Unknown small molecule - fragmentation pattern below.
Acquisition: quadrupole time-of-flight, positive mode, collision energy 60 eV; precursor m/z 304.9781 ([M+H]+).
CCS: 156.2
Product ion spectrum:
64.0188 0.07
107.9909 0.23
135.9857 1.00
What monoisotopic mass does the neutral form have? 303.9700. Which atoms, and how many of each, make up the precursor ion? C9H4F3N4OS2+. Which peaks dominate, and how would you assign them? 135.9857 C6H2NOS+. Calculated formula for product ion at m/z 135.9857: C6H2NOS+. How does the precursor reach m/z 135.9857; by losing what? C3H2F3N3S. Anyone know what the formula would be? C9H3F3N4OS2. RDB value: 9. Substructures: amide, nitrile, thiophene, trifluoromethyl. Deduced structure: N#Cc1ccsc1C(=O)Nc1nnc(C(F)(F)F)s1.
